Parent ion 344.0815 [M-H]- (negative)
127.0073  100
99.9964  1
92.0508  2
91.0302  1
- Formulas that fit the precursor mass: C17H16ClN3O3 (+2.2 ppm), C15H18ClF2N3S (+2.8 ppm), C11H14F2N7O2P (-7.8 ppm), C16H13F2N5S (+8.1 ppm); 85 CHNOPSFCl formulas within 10 ppm
- Provide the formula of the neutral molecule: C17H16ClN3O3
- Key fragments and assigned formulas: 127.0073 C5H4ClN2-
- Structure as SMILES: O=C(Nc1ccc(Cl)cn1)c1ccccc1NC(=O)C1CCOC1
- Instrument: Bruker timsTOF Pro 2
- CE: 60 eV
- Collision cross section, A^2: 178.1
